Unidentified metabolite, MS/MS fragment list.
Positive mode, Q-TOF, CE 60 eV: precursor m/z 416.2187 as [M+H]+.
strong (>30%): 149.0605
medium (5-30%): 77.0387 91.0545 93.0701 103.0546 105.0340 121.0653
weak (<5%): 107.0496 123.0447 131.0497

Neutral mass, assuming [M+H]+: 416.2187 - 1.0073 = 415.2114 Da.
There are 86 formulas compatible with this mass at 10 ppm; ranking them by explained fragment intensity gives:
C15H29N9O3S 0.0 ppm, 100%
C19H30FN3O6 -1.1 ppm, 100%
C22H29N3O5 +1.7 ppm, 100%
C20H34NO6P -2.3 ppm, 100%
Result: C22H29N3O5 (+1.7 ppm, RDBE 10). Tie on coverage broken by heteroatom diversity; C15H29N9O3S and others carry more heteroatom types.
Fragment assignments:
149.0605 C9H9O2+, loss of C13H21N3O3
105.0340 C7H5O+, loss of C15H25N3O4
103.0546 C8H7+, loss of C14H23N3O5
91.0545 C7H7+, loss of C15H23N3O5; benzyl/tropylium
77.0387 C6H5+, loss of C16H25N3O5; phenyl
Candidate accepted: CCOC1(c2nc(C3CCCO3)no2)CCN(Cc2cccc3c2OCCO3)CC1, C22H29N3O5.
